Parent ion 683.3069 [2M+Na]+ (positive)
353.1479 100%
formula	C18H22N2O4
fragments	353.1479 C18H22N2NaO4+
rdbe	9
instrument	Bruker timsTOF Pro 2
collision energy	stepped 20/40/60 eV
ccs	259.9
